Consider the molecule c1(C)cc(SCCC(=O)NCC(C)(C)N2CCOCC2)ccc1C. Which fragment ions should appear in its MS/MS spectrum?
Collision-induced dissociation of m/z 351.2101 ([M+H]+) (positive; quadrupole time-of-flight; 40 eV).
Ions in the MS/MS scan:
ions = [(72.081,20,"C4H10N+"),(88.076,20,"C4H10NO+"),(126.092,4,"C7H12NO+"),(137.043,49,"C8H9S+"),(151.059,100,"C9H11S+"),(153.054,5),(158.065,5,"C7H12NOS+"),(160.089,6),(165.074,37,"C10H13S+"),(193.069,45,"C11H13OS+"),(195.066,3),(264.142,4,"C15H22NOS+")]
